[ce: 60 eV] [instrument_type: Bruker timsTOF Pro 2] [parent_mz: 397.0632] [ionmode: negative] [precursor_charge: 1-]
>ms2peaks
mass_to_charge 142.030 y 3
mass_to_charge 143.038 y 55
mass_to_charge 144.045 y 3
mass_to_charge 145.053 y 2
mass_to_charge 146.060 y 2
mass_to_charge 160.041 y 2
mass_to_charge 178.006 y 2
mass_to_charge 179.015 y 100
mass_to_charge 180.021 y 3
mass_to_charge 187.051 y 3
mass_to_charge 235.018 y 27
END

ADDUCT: [M-H]-
CANDIDATE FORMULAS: C17H19ClN2O5S (+0.4 ppm), C12H19ClF4N2O4S (+3.7 ppm), C13H12F2N8O3S (-4.1 ppm), C18H14N4O5S (+5.0 ppm), C12H15N8O4PS (+7.6 ppm); 234 CHNOPSFCl formulas within 10 ppm
FORMULA: C17H19ClN2O5S
FRAGMENTS: 235.018 C10H7N2O3S-, 144.045 C9H6NO-, 142.030 C9H4NO-
SMILES: COCCN(Cc1ccco1)S(=O)(=O)c1cc2c(cc1Cl)CCC(=O)N2
